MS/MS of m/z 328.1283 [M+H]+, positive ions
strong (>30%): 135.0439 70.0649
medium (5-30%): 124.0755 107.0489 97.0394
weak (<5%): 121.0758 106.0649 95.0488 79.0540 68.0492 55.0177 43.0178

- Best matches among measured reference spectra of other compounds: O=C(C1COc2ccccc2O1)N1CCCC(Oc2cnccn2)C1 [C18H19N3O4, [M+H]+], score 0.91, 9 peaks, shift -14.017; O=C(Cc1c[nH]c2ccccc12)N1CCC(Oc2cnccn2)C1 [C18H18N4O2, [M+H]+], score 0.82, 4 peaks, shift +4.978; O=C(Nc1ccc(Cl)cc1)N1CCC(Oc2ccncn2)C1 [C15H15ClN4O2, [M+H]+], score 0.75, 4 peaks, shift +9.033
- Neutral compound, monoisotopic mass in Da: 327.1219
- What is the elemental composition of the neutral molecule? C17H17N3O4
- What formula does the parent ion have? C17H18N3O4+
- Which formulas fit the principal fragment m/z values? 135.0439 C8H7O2+, 97.0394 C4H5N2O+, 70.0649 C4H8N+
- List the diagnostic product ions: 70.0649 = pyrrolinium (proline/pyrrolidine immonium)
- 2D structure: O=C(C1COc2ccccc2O1)N1CCC(Oc2cccnn2)C1
- Which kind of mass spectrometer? Orbitrap ID-X
- CE: NCE 60
